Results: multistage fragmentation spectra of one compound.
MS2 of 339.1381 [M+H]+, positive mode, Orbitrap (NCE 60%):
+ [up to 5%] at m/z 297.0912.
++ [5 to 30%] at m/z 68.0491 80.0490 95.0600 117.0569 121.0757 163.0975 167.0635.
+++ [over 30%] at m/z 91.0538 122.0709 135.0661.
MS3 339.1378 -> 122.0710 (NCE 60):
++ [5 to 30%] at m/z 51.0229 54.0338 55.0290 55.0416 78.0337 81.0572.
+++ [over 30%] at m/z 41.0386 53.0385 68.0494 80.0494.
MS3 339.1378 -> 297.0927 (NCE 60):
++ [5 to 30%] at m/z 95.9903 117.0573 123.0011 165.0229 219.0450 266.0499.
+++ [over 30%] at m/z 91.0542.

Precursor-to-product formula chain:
C17H19N6S+ -(C3H6)-> C14H13N6S+
State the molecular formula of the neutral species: C17H18N6S. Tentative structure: CCCc1cc(-c2nn3c(Cc4ccccc4)nnc3s2)n(C)n1. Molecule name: 3-benzyl-6-(1-methyl-3-propyl-1H-pyrazol-5-yl)[1,2,4]triazolo[3,4-b][1,3,4]thiadiazole.
